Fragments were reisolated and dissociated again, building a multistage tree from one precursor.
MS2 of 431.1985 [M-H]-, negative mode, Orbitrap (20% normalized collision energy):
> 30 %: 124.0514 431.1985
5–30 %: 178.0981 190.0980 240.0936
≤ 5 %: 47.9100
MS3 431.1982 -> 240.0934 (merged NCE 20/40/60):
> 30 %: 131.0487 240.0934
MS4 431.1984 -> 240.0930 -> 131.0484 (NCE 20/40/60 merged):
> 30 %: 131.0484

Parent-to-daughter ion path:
C24H24FN6O- -(C10H13N3O)-> C14H11FN3- -(C7H6F)-> C7H5N3-
FORMULA	C24H25FN6O
CLASS	Benzimidazoles
SMILES	CN(c1nccc(=O)[nH]1)C1CCN(c2nc3ccccc3n2Cc2ccc(F)cc2)CC1
NAME	Mizolastine
